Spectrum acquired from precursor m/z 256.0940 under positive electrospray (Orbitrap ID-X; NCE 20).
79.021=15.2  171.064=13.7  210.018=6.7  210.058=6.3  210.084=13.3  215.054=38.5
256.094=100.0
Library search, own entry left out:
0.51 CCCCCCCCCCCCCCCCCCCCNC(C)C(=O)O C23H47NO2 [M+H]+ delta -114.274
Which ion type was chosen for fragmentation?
[M+Na]+
Formula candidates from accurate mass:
C13H15NO3 (-1.8 ppm), C7H16N5O2P (+2.7 ppm), C6H15N7OS (-4.7 ppm); 7 CHNOPSFCl formulas within 5 ppm
Provide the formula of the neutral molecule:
C13H15NO3
How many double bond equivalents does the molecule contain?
7
Assigned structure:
CC(C)C(C(=O)O)N1Cc2ccccc2C1=O
What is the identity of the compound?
(2R)-3-methyl-2-(1-oxo-2,3-dihydro-1H-isoindol-2-yl)butanoic acid
Reported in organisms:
Hericium erinaceus
